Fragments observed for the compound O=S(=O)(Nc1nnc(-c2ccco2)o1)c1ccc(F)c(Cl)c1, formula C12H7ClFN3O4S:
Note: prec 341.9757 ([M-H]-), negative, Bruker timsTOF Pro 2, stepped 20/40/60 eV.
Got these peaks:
128.991 = 37, 168.997 = 5, 192.953 = 100, 232.959 = 67, 341.976 = 91
